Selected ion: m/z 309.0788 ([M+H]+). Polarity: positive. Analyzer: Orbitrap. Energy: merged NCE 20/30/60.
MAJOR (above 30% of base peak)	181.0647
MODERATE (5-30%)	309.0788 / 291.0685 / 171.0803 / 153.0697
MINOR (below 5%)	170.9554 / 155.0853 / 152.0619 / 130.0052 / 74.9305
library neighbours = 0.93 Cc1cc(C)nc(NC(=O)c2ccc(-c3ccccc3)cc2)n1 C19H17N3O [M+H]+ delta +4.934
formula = C18H13ClN2O
precursor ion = C18H14ClN2O+
fragments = 291.0685 C18H12ClN2+; 181.0647 C13H9O+; 153.0697 C12H9+; 152.0619 C12H8+
smiles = O=C(Nc1ccc(Cl)cn1)c1ccc2c3c(cccc13)CC2
